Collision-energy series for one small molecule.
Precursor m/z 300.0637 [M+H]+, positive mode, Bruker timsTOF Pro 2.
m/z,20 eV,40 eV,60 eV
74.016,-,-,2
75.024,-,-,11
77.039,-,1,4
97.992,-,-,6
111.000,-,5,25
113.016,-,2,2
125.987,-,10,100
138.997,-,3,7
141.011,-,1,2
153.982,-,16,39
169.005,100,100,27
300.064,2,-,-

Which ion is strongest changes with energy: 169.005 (C8H6ClO2+) at the low end, 125.987 (C6H3ClO+) at the high end.
Major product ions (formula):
169.005 C8H6ClO2+, 153.982 C7H3ClO2+, 125.987 C6H3ClO+, 111.000 C6H4Cl+, 75.024 C6H3+
Neutral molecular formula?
C13H14ClNO5
Output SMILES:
COc1cccc(Cl)c1C(=O)N1CCOC(C(=O)O)C1
Any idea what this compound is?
4-(2-chloro-6-methoxybenzoyl)morpholine-2-carboxylic acid
